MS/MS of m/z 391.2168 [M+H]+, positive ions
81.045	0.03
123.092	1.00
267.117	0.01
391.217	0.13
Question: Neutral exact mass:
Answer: 390.2089
Question: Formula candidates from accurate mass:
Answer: C20H30N4O2S (+1.5 ppm), C17H32Cl2N6 (+7.6 ppm), C20H35FO2S2 (+8.4 ppm), C14H28FN8O2P (+9.8 ppm); 70 CHNOPSFCl formulas within 10 ppm
Question: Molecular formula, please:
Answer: C20H30N4O2S
Question: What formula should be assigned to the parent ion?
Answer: C20H31N4O2S+
Question: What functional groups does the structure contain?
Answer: tertiary amine; sulfonamide; benzene ring; pyrazole
Question: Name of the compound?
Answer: 1-(2-phenylethanesulfonyl)-4-[(1-propyl-1H-pyrazol-4-yl)methyl]-1,4-diazepane
Question: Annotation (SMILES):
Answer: CCCn1cc(CN2CCCN(S(=O)(=O)CCc3ccccc3)CC2)cn1
Question: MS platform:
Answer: Bruker timsTOF Pro 2
Question: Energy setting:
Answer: 20 eV
Question: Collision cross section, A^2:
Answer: 195.1
